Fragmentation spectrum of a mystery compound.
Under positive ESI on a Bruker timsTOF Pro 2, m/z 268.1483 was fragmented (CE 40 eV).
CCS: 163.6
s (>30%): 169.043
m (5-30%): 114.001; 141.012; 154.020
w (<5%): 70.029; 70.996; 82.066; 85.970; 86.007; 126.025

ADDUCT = [M+H]+
NEUTRAL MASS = 267.1405
PRECURSOR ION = C13H22N3OS+
FRAGMENTS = 169.043 C7H9N2OS+, 154.020 C6H6N2OS+, 141.012 C5H5N2OS+
FORMULA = C13H21N3OS
RDBE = 5
GROUPS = urea; thiazole
SMILES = C=C(C)CN(CC)C(=O)Nc1sc(CC)nc1C
